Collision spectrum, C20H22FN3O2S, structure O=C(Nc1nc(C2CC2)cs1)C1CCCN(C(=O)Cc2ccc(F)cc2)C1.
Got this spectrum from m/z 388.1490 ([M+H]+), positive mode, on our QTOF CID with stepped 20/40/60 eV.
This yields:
peak 82.065 4 = C5H8N+; peak 84.081 36 = C5H10N+; peak 99.026 3; peak 109.045 14 = C7H6F+; peak 112.076 61 = C6H10NO+; peak 113.017 7 = C4H5N2S+; peak 141.049 46; peak 143.044 2; peak 153.048 6 = C7H9N2S+; peak 220.114 10 = C13H15FNO+; peak 248.109 10 = C14H15FNO2+; peak 252.117 4 = C12H18N3OS+; peak 388.150 100 = C20H23FN3O2S+
